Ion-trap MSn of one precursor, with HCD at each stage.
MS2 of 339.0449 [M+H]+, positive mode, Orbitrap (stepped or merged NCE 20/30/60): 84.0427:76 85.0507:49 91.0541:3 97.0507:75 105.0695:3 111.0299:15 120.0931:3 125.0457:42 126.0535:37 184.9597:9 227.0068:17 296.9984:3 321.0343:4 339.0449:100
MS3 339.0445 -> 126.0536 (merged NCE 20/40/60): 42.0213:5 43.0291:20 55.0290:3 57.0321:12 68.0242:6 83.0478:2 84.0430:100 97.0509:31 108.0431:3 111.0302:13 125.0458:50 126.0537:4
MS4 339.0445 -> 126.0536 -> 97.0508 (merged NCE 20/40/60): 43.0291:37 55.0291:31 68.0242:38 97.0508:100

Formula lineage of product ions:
C13H16BrN4O2+ -(C9H10BrO)-> C4H6N4O+ -(CHO)-> C3H5N4+
1. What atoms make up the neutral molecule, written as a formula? C13H15BrN4O2
2. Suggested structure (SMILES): CC(C)c1ccc(OCC(=O)Nc2ncn[nH]2)c(Br)c1
